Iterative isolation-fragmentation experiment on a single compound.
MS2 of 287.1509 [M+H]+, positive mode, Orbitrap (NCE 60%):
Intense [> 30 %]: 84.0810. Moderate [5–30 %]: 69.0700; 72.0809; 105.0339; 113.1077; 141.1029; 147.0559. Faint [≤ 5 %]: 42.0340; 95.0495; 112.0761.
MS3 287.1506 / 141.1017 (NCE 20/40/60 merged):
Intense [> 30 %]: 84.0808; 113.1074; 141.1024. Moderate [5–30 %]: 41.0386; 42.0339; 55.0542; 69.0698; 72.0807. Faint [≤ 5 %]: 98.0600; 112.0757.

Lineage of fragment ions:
C15H19N4O2+, minus C8H6N2O gives C7H13N2O+
{"formula": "C15H18N4O2", "name": "4,4-dimethyl-3-{[(5-phenyl-1,3,4-oxadiazol-2-yl)methyl]amino}pyrrolidin-2-one", "smiles": "N(Cc1nnc(-c2ccccc2)o1)C1C(=O)NCC1(C)C"}
